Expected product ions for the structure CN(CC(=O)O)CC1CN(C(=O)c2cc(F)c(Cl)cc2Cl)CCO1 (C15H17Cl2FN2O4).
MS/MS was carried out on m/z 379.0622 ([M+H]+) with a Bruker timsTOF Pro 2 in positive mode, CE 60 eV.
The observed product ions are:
Product m/z: 190.948, 162.952, 128.070, 82.065, 74.058, 142.947, 70.066, 100.078, 127.983
Int.: 999, 431, 204, 97, 69, 34, 29, 25, 22
annotation: C7H2Cl2FO+, C6H2Cl2F+, C6H10NO2+, C5H8N+, C3H8NO+, -, C4H8N+, -, C6H2ClF+
